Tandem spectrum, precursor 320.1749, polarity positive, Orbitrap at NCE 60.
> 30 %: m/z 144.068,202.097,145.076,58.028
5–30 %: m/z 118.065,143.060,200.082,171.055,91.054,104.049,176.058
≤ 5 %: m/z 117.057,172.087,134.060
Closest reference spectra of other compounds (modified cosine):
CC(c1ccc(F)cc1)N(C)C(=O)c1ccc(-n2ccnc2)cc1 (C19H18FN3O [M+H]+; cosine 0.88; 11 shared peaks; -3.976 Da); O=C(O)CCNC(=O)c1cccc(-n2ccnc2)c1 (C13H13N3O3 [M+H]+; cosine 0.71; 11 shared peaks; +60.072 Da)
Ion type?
[M+H]+
Anyone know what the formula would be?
C20H21N3O
Inferred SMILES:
Cc1ccc(C(C)N(C)C(=O)c2ccc(-n3ccnc3)cc2)cc1
